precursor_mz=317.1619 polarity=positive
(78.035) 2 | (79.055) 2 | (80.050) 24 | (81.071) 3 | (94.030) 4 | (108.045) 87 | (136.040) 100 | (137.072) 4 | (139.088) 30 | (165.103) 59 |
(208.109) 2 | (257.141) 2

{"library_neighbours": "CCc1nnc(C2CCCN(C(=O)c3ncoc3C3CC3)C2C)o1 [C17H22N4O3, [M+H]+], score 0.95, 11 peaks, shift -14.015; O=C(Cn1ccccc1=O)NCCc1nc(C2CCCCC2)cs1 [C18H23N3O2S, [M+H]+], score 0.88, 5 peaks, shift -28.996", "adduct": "[M+NH4]+", "formula": "C16H17N3O3", "precursor_ion": "C16H21N4O3+", "fragments": "139.088 C7H11N2O+, 136.040 C7H6NO2+, 108.045 C6H6NO+, 94.030 C5H4NO+, 80.050 C5H6N+", "groups": "amide; benzene ring; piperidine", "smiles": "O=C(C1Cc2ccccc21)N1CCC(c2n[nH]c(=O)o2)CC1", "name": "5-(1-{bicyclo[4.2.0]octa-1,3,5-triene-7-carbonyl}piperidin-4-yl)-2,3-dihydro-1,3,4-oxadiazol-2-one", "instrument": "Bruker timsTOF Pro 2", "collision_energy": "40 eV"}
